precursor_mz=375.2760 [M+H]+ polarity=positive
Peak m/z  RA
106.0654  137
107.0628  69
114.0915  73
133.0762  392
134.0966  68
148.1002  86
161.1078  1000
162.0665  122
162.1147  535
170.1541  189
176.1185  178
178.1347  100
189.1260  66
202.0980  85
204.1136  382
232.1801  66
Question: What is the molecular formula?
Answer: C21H34N4O2
Question: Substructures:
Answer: amide, tertiary amine, pyridine, morpholine, pyrrolidine
Question: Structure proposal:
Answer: CC1CN(C(C(=O)NCc2ccc(N3CCCC3)nc2)C(C)C)CC(C)O1
Question: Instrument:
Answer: Bruker timsTOF Pro 2
Question: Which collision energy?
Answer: 60 eV
Question: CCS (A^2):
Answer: 197.6
